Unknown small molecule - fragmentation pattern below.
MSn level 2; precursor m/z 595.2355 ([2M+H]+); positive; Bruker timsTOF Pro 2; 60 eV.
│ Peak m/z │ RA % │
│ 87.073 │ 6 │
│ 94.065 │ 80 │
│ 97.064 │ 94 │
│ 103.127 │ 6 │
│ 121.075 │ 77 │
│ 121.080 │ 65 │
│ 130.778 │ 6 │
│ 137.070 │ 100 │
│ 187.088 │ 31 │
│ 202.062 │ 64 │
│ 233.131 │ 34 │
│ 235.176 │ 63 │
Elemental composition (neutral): C13H19N3O3S. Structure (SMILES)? CNc1ccc(S(N)(=O)=O)cc1NC(=O)C1CC1(C)C. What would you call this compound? (1S)-2,2-dimethyl-N-[2-(methylamino)-5-sulfamoylphenyl]cyclopropane-1-carboxamide.
